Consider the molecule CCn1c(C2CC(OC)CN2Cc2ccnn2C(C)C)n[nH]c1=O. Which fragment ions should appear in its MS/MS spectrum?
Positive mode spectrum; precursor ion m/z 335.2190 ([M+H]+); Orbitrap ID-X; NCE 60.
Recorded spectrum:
dominant (> 30 %): 81.044
intermediate (5–30 %): 99.055, 123.091
minor (≤ 5 %): 68.049, 86.060, 100.075, 148.087
